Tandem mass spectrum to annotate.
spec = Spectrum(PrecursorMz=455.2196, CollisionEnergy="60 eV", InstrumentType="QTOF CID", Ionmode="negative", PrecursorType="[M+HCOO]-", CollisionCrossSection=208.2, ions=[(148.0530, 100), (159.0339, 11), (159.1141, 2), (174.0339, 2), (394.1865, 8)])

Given [M+HCOO]-, one obtains M = 455.2196 - 44.9982 = 410.2214 Da.
Taking C24H30N2O4 from the 79 candidates at 10 ppm (+2.0 ppm error, RDBE 11).
Fragment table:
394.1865 C23H26N2O4-, loss of C2H5O2
148.0530 C9H8O2-, loss of C16H23N2O4
Explained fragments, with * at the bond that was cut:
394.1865 *Oc1ccc2c(c1)CC(C(=O)NCc1ccccc1CN1CCC(O)CC1)CO2
148.0530 *Oc1ccc2c(c1)CC(*)CO2
ID: COc1ccc2c(c1)CC(C(=O)NCc1ccccc1CN1CCC(O)CC1)CO2  FORMULA: C24H30N2O4
